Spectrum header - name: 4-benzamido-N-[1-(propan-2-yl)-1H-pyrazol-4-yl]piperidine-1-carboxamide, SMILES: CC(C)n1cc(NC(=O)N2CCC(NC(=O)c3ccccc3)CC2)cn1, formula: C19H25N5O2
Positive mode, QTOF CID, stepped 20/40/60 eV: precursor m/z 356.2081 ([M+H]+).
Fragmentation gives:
-----
[77.0396,25%] C6H5+
[84.0817,6%] C5H10N+
[105.0341,100%] C7H5O+
[110.0356,17%] C4H4N3O+
[122.0608,5%] C7H8NO+
[152.0827,7%] C7H10N3O+
[188.1083,3%] C12H14NO+
[205.1344,6%] C12H17N2O+
[231.1137,86%] C13H15N2O2+
[356.2086,18%] C19H26N5O2+
-----
CCS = 193.7
